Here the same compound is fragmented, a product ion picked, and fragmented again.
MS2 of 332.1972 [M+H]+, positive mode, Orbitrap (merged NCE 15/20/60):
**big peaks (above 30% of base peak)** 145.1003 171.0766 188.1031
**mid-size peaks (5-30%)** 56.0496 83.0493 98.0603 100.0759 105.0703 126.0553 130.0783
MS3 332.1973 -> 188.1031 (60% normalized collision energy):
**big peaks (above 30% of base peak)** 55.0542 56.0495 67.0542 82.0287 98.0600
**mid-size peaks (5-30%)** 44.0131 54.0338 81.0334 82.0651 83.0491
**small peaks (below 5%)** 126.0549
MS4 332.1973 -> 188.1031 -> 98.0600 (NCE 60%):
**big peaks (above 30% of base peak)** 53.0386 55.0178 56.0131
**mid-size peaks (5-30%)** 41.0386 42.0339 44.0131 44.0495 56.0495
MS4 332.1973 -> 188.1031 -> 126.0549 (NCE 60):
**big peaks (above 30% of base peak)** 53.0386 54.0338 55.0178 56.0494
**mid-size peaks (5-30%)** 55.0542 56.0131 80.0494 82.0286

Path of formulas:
C18H26N3O3+ -(C11H12)-> C7H14N3O3+ -(C2H6N2O2)-> C5H8NO+
C18H26N3O3+ -(C11H12)-> C7H14N3O3+ -(CH6N2O)-> C6H8NO2+
Q: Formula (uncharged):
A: C18H25N3O3
Q: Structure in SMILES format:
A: Cc1ccc2c(c1)C(NC(=O)NCC1CCC(C(N)=O)O1)C(C)C2
